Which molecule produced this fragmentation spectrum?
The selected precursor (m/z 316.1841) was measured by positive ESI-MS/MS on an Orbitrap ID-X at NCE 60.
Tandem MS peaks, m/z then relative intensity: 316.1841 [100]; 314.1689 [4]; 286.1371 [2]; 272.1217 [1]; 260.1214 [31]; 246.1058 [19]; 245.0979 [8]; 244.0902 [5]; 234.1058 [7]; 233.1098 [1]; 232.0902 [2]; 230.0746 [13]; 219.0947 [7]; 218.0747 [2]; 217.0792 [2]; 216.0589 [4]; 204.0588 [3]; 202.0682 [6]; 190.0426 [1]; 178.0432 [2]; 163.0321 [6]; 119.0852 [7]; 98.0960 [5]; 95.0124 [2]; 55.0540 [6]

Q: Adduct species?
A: [M+H]+
Q: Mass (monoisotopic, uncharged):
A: 315.1769
Q: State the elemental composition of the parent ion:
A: C18H26N3S+
Q: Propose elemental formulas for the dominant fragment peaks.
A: 260.1214 C14H18N3S+, 246.1058 C13H16N3S+, 230.0746 C12H12N3S+
Q: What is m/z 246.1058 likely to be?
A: C13H16N3S+
Q: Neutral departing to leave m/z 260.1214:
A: C4H8
Q: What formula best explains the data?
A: C18H25N3S
Q: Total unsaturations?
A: 8
Q: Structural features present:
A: aniline nitrogen; piperidine; thiophene; pyrimidine
Q: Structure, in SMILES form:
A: CCC1CCc2c(sc3ncnc(N4CCC(C)CC4)c23)C1
Q: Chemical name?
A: 7-ethyl-4-(4-methylpiperidin-1-yl)-5,6,7,8-tetrahydro[1]benzothieno[2,3-d]pyrimidine
